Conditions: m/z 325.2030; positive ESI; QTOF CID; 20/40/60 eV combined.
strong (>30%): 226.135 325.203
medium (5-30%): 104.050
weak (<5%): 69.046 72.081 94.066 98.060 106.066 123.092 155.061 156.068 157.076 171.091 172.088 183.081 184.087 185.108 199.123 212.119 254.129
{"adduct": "[M+H]+", "formula": "C19H24N4O", "fragments": "226.135 C14H16N3+, 172.088 C10H10N3+", "smiles": "C(=O)(C(Nc1ccnc(-c2ccccc2)n1)C(C)C)N1CCCC1", "name": "(2S)-3-methyl-2-[(2-phenylpyrimidin-4-yl)amino]-1-(pyrrolidin-1-yl)butan-1-one"}
